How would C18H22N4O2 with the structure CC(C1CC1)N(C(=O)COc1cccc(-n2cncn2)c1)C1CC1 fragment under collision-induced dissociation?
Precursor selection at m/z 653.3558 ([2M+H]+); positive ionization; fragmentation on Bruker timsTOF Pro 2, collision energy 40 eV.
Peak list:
162.0673	4
259.1199	22
299.1873	2
327.1823	100
CCS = 255.9
